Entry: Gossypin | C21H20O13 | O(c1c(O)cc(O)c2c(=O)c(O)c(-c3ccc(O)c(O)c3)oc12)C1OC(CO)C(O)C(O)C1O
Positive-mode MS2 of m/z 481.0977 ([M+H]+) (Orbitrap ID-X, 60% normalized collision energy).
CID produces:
ms2:
  137.023: 5
  169.013: 9
  181.013: 3
  245.044: 6
  273.039: 6
  301.034: 3
  319.045: 100
